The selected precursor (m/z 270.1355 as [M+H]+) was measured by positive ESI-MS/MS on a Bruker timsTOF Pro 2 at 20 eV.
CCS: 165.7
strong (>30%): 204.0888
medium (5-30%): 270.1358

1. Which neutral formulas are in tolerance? C14H15N5O (+2.1 ppm), C11H16FN5O2 (-2.2 ppm), C8H17F2N5O3 (-6.4 ppm), C9H15F4N5 (+6.9 ppm), C10H21ClFN3O2 (-9.0 ppm); 15 CHNOPSFCl formulas within 10 ppm
2. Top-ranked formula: C14H15N5O
3. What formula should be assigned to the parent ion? C14H16N5O+
4. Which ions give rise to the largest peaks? 204.0888 C9H10N5O+
5. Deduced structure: c1(C2CC3C=CC2C3)nc(-c2cnc(C)nc2N)no1
6. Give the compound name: 5-(5-{bicyclo[2.2.1]hept-5-en-2-yl}-1,2,4-oxadiazol-3-yl)-2-methylpyrimidin-4-amine
